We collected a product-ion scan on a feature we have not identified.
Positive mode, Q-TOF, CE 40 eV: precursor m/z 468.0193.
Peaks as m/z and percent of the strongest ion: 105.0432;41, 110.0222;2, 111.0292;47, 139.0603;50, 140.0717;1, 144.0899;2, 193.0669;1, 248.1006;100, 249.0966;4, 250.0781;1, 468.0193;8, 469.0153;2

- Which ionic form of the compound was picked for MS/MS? [M+Na]+
- Formula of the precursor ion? C16H20BrN3NaO5S+
- m/z 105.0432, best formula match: C4H6N2Na+
- What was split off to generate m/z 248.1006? C6H5BrO2S
- Determine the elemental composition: C16H20BrN3O5S
- Can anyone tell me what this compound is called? methyl N-(3-{3-[2-(4-bromobenzenesulfonyl)propan-2-yl]-1,2,4-oxadiazol-5-yl}propyl)carbamate
- Elucidated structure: COC(=O)NCCCc1nc(C(C)(C)S(=O)(=O)c2ccc(Br)cc2)no1
